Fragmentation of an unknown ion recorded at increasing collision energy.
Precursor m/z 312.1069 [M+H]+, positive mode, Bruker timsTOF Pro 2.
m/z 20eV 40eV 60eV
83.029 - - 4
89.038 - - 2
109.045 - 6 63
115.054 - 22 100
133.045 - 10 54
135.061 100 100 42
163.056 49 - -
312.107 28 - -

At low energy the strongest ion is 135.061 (C9H8F+), but at high energy 115.054 (C9H7+) outgrows it.
- What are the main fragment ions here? 163.056 C10H8FO+; 135.061 C9H8F+; 133.045 C9H6F+; 115.054 C9H7+; 109.045 C7H6F+
- Which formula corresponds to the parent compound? C15H18FNO3S
- What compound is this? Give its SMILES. O=C(NCC1CCS(=O)(=O)C1)C1(c2ccc(F)cc2)CC1
